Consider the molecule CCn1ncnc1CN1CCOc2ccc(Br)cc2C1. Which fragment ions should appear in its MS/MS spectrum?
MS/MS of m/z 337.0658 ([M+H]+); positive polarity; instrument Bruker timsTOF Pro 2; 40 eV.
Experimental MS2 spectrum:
strong (>30%): 240.0023
medium (5-30%): 132.0577 184.9602 134.0733 160.0764
weak (<5%): 210.9759
CCS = 168.2
